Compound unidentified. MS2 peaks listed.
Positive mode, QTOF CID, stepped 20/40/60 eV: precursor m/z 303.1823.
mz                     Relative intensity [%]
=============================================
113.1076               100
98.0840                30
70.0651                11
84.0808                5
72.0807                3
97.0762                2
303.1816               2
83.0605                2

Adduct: [M+H]+
Neutral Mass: 302.1743
Precursor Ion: C16H23N4O2+
Fragments: 113.1076 C6H13N2+, 98.0840 C5H10N2+, 70.0651 C4H8N+
Formula: C16H22N4O2
Rdbe: 8
Groups: methoxy, secondary amine, tertiary amine, benzene ring, piperazine
Smiles: COc1cc(-c2noc(CN3CCNC(C)C3)n2)ccc1C
